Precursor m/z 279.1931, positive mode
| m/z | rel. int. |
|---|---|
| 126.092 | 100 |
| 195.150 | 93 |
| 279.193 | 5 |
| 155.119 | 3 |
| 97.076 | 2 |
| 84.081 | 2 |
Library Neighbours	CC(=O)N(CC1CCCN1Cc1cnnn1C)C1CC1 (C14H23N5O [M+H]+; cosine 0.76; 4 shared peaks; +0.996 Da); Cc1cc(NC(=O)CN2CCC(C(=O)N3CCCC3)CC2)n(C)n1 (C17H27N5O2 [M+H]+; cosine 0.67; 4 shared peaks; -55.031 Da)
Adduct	[M+H]+
Neutral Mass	278.1855
Formula	C13H22N6O
Fragments	195.150 C11H19N2O+, 126.092 C7H12NO+
Name	N-cyclopropyl-N-({1-[(1-methyl-1H-1,2,3,4-tetrazol-5-yl)methyl]pyrrolidin-2-yl}methyl)acetamide
Smiles	CC(=O)N(CC1CCCN1Cc1nnnn1C)C1CC1
Instrument	Bruker timsTOF Pro 2
Collision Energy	20 eV
Ccs	159.7
